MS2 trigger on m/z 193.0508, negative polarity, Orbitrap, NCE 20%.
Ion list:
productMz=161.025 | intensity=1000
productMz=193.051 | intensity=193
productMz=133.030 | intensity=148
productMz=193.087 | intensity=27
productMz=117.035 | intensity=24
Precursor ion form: [M-H]-. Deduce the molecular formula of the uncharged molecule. C10H10O4. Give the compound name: Methyl 2,5-dihydroxycinnamate. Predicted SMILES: COC(=O)C=Cc1cc(O)ccc1O.
